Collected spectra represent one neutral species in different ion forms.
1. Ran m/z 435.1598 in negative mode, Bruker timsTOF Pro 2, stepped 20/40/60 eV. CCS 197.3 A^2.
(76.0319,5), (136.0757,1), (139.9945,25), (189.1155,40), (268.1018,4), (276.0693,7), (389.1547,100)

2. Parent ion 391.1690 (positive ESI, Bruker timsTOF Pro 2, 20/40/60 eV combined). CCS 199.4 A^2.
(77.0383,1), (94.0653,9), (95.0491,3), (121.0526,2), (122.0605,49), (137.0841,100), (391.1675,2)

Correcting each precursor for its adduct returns 390.1616 from 435.1598 as [M+HCOO]-, 390.1617 from 391.1690 as [M+H]+.
{"formula": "C20H26N2O4S", "fragments": "from the [M+H]+ precursor, 137.0841 C8H11NO+, 122.0605 C7H8NO+, 94.0653 C6H8N+", "smiles": "O(C)c1ccccc1N(C)S(=O)(=O)c1ccc(C(=O)NC(C)(C)CC)cc1", "name": "4-[(2-methoxyphenyl)(methyl)sulfamoyl]-N-(2-methylbutan-2-yl)benzamide"}
